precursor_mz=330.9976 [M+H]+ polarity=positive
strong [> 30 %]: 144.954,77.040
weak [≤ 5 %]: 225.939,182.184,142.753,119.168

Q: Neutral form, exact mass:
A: 329.9900
Q: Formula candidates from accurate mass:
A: C12H11ClN2O3S2 (+1.1 ppm), C12H6Cl2F2N4O (+5.0 ppm), C9H11FO8S2 (+7.2 ppm), C10H4F2N4O5S (+9.9 ppm); 112 CHNOPSFCl formulas within 10 ppm
Q: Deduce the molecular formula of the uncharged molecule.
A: C12H11ClN2O3S2
Q: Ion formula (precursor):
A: C12H12ClN2O3S2+
Q: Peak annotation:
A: 77.040 C6H5+
Q: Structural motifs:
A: amide; sulfonamide; benzene ring; thiophene; aryl chloride
Q: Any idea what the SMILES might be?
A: Cc1ccc(NC(=O)c2sccc2Cl)cc1S(N)(=O)=O
Q: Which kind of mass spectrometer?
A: Bruker timsTOF Pro 2
Q: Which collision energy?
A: 60 eV
Q: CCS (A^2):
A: 231.6
